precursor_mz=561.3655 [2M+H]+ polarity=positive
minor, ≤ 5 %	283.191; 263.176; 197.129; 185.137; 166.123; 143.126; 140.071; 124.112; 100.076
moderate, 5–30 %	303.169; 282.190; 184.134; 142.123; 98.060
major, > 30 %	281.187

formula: C15H24N2O3
smiles: C1CCC(CC(=O)N2CC(C)OC3(CCC3)C2)NC1=O
instrument: Bruker timsTOF Pro 2
collision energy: stepped 20/40/60 eV
ccs: 242.8
